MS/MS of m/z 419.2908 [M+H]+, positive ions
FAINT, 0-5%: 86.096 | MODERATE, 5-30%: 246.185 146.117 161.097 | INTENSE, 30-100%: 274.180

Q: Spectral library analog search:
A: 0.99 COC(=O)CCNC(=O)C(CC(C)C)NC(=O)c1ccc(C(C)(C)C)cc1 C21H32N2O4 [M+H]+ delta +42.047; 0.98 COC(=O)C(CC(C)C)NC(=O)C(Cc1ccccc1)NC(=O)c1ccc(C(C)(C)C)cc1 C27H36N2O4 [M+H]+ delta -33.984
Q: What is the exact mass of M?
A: 418.2832
Q: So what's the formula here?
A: C24H38N2O4
Q: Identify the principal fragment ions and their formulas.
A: 274.180 C17H24NO2+, 246.185 C16H24NO+, 161.097 C11H13O+, 146.117 C7H16NO2+
Q: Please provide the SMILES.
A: COC(=O)C(CC(C)C)NC(=O)C(CC(C)C)NC(=O)c1ccc(C(C)(C)C)cc1
Q: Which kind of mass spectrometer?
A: Orbitrap ID-X
Q: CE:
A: NCE 15%
